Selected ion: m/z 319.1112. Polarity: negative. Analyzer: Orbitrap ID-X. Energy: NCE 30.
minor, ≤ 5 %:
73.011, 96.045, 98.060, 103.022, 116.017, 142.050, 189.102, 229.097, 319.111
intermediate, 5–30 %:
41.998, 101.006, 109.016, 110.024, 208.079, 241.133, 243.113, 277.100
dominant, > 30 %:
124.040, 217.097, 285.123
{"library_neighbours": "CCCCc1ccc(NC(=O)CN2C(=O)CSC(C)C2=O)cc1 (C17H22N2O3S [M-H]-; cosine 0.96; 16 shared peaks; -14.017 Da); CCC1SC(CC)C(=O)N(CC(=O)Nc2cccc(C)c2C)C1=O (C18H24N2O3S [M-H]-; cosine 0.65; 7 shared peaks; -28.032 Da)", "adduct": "[M-H]-", "formula": "C16H20N2O3S", "fragments": "285.123 C16H17N2O3-; 277.100 C14H17N2O2S-; 243.113 C14H15N2O2-; 217.097 C12H13N2O2-; 124.040 C6H6NO2-; 110.024 C5H4NO2-; 101.006 C4H5OS-; 41.998 CNO-", "smiles": "Cc1cc(C)cc(C)c1NC(=O)CN1C(=O)CSC(C)C1=O"}
